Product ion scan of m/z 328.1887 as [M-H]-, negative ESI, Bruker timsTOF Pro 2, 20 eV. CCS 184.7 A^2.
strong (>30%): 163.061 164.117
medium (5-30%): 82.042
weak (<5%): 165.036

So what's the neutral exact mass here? 329.1964. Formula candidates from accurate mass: C16H23N7O (-1.3 ppm), C21H25F2N (+1.4 ppm), C18H32ClNS (+4.8 ppm), C9H28N7O4P (+5.9 ppm), C16H28FN3OS (+6.9 ppm); 22 CHNOPSFCl formulas within 10 ppm. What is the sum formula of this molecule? C16H23N7O. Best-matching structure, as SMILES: O=C(NCCNc1ncccn1)Nc1ccnn1C1CCCCC1.
